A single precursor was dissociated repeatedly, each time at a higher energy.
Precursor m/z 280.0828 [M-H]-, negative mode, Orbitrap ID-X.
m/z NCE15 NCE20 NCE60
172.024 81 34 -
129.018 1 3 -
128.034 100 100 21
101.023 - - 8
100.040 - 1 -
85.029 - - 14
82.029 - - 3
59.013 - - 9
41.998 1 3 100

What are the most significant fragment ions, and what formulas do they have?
41.998 CNO-
Which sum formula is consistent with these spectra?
C13H15NO6
Assigned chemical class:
Carboxylic acids and derivatives / Amino acids, peptides, and analogues
Output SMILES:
O=C(O)CCC(NC(=O)OCc1ccccc1)C(=O)O
What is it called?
N-[(Benzyloxy)carbonyl]glutamic acid
